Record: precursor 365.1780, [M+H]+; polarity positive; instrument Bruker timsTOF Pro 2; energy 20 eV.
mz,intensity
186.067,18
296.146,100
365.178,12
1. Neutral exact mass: 364.1699
2. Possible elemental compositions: C10H26F2N6O4S (+0.8 ppm), C9H24F3N8O2P (-1.3 ppm), C13H23ClF2N8 (+1.4 ppm), C21H21FN4O (+2.2 ppm), C11H27F3N6S2 (+4.5 ppm); 65 CHNOPSFCl formulas within 10 ppm
3. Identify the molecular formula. C21H21FN4O
4. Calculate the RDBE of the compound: 13
5. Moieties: amide; benzene ring; pyrrolidine; aryl fluoride
6. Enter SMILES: CC1CC(c2ccc(F)cc2)CN1C(=O)c1ccccc1Cn1cncn1
